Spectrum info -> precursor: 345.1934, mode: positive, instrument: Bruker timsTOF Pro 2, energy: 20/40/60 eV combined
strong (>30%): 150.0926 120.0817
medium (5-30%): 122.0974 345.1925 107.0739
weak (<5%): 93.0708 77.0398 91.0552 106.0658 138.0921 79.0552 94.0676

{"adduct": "[M+H]+", "neutral_mass": "344.1848", "formula": "C18H24N4O3", "fragments": "150.0926 C9H12NO+, 122.0974 C8H12N+, 120.0817 C8H10N+, 107.0739 C7H9N+, 77.0398 C6H5+", "smiles": "COc1nc(C)cc(C)c1CN1CC2COCC2(c2nnc(C)o2)C1"}
